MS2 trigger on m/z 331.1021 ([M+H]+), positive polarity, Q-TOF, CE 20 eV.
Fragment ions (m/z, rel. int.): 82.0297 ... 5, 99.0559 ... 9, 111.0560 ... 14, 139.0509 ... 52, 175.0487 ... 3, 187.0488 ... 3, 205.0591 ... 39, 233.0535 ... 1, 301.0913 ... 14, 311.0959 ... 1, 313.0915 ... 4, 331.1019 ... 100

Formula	C13H13F3N4O3
Smiles	CN(C(=O)Cn1nc(C(F)(F)F)c2c1CCOC2)c1ccon1
